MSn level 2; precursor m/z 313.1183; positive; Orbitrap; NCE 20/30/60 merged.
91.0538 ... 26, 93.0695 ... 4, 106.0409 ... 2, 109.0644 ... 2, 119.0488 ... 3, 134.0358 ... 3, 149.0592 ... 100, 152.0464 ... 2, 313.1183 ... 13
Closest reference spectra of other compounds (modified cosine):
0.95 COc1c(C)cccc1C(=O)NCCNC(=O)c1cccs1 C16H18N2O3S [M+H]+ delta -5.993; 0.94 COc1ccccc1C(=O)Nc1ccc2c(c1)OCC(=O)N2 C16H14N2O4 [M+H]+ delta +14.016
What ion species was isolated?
[M+H]+
Molecular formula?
C17H16N2O4
Product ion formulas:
149.0592 C9H9O2+; 93.0695 C7H9+; 91.0538 C7H7+
Any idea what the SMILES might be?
O(C)c1c(C)cccc1C(=O)Nc1ccc2c(c1)NC(=O)CO2
